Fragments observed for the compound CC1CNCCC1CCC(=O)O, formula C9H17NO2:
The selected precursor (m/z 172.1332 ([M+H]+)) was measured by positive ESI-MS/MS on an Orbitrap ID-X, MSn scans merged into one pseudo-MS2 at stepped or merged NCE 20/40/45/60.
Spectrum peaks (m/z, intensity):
dominant, above 30% of base peak at m/z 172.1329.
intermediate, 5-30% at m/z 55.0541; 67.0540; 95.0853; 136.1119; 154.1223.
minor, below 5% at m/z 44.0493; 56.0493; 69.0696; 70.0649; 71.0488; 109.1009; 112.0754; 126.0910.
